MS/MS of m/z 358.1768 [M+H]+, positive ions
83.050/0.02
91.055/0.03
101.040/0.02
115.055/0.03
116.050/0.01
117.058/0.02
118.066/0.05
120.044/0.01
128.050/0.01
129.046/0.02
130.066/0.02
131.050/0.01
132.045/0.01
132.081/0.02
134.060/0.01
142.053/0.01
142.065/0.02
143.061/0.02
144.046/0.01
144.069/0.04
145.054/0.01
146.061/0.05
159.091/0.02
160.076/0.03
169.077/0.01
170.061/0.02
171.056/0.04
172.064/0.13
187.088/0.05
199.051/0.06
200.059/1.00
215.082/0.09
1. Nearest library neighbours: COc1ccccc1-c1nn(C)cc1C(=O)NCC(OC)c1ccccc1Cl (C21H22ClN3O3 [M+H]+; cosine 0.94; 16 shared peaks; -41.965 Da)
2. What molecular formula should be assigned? C19H23N3O4
3. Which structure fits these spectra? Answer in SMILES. COc1ccccc1-c1nn(C)cc1C(=O)N1CCOC2(CCOC2)C1
4. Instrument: Bruker timsTOF Pro 2
5. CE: 60 eV
6. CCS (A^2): 183.7
